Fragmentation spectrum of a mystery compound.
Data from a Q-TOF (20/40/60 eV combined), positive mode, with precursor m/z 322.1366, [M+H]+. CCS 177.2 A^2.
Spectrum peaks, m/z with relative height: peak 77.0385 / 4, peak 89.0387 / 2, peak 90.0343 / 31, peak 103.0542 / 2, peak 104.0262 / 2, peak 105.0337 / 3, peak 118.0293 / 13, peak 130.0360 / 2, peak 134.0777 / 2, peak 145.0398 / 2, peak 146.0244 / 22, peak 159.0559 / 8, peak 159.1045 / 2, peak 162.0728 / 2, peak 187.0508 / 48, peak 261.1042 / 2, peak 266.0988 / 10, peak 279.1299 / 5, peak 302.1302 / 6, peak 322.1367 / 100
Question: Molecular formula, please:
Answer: C16H17F2N3O2
Question: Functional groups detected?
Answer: amide; benzene ring; piperidine
Question: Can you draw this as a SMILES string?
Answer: c1cc(C(=O)N2CCCCC2C(F)F)ccc1-c1nnc(C)o1
Question: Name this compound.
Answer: 2-(difluoromethyl)-1-[4-(5-methyl-1,3,4-oxadiazol-2-yl)benzoyl]piperidine
